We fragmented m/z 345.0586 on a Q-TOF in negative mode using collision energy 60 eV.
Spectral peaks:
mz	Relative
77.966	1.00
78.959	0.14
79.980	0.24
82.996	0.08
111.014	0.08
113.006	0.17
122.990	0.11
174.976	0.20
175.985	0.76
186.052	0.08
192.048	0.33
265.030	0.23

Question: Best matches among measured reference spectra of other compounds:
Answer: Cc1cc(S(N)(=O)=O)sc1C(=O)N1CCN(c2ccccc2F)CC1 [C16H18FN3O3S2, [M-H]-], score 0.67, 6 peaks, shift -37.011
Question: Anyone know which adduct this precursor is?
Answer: [M-H]-
Question: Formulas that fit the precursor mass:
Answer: C13H18N2O5S2 (+0.5 ppm), C11H15ClF4N4S (+4.8 ppm), C17H13F2N2O2P (-6.9 ppm), C9H9F3N10S (-7.4 ppm); 120 CHNOPSFCl formulas within 10 ppm
Question: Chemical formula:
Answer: C13H18N2O5S2
Question: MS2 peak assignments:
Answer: 192.048 C10H10NOS-, 175.985 C5H6NO2S2-, 77.966 NO2S-
Question: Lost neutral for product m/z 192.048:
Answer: C3H7NO4S
Question: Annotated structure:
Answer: CCOC(=O)C1CCCN1C(=O)c1sc(S(N)(=O)=O)cc1C
Question: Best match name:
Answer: ethyl 1-(3-methyl-5-sulfamoylthiophene-2-carbonyl)pyrrolidine-2-carboxylate
